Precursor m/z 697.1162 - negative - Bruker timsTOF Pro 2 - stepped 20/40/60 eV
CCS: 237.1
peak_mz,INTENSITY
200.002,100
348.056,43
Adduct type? [2M-H]-. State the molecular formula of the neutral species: C16H15NO6S. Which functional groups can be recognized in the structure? carboxylic acid; sulfonamide; benzene ring. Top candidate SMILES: O=C(O)C(CNS(=O)(=O)c1ccc2c(c1)OCO2)c1ccccc1. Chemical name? 3-(1,3-dioxaindane-5-sulfonamido)-2-phenylpropanoic acid.
